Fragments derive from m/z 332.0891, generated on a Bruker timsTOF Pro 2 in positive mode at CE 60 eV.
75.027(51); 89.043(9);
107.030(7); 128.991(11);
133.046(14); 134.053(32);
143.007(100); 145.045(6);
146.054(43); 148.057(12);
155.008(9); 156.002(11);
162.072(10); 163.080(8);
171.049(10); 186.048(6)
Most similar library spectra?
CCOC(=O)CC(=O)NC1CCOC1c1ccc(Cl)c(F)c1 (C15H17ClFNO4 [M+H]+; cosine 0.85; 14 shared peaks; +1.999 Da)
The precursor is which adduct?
[M+H]+
Formula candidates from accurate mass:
C12H20ClF2NO3S (-0.7 ppm), C8H19ClFN7S2 (+0.7 ppm), C15H19ClFNO2S (+2.8 ppm), C12H14F5NO4 (-7.5 ppm), C9H18FN3O7S (-9.4 ppm); 69 CHNOPSFCl formulas within 10 ppm
Elemental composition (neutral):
C15H19ClFNO2S
Annotate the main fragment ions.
146.054 C10H7F+, 143.007 C7H5ClF+, 134.053 C9H7F+, 133.046 C9H6F+, 75.027 C3H7S+
What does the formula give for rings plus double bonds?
6
Functional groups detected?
amide; thioether; benzene ring; aryl fluoride; aryl chloride
Canonical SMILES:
CSC(C)CC(=O)NC1CCOC1c1ccc(Cl)c(F)c1
